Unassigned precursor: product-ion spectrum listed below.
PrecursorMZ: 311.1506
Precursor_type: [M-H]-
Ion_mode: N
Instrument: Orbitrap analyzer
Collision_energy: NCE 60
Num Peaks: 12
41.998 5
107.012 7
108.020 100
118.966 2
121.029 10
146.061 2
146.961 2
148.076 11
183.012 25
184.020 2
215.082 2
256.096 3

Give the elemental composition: C17H20N4O2. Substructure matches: amide; benzene ring; pyrazole. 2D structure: CN(C)C(=O)c1ccc(C(=O)Nc2cnn(CC3CC3)c2)cc1.
